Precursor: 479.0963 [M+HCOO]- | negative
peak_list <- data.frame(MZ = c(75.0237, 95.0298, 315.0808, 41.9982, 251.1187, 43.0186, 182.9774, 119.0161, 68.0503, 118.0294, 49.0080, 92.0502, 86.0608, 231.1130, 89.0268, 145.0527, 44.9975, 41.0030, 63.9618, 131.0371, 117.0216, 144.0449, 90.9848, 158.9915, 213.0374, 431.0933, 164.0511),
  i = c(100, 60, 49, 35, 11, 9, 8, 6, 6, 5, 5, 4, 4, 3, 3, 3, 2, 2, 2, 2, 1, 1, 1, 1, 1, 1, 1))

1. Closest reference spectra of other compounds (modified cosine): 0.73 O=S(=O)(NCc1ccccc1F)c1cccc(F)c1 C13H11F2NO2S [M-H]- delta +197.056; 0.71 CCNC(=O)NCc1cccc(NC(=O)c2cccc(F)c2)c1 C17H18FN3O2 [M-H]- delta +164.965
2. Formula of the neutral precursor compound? C17H23FN2O6S2
3. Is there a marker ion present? 41.9982 = cyanate
4. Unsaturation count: 7
5. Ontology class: Benzoic acids and derivatives
6. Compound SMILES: O=C(NCCN1CCOCC1)c1cc(S(=O)(=O)C2CCS(=O)(=O)C2)ccc1F
7. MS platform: Orbitrap ID-X, MSn scans merged into one pseudo-MS2
8. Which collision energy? merged NCE 15/20/40/60
